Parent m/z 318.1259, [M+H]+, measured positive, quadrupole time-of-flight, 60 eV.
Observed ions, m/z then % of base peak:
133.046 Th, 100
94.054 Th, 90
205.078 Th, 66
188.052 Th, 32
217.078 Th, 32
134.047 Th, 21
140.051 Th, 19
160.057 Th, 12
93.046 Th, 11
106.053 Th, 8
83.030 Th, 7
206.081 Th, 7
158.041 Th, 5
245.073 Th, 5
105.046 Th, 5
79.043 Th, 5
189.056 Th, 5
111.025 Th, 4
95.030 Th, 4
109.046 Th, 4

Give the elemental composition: C16H16FN3O3
Enter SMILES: CCC(=O)NCC(=O)Nc1ccc(Oc2ccc(F)cc2)cn1
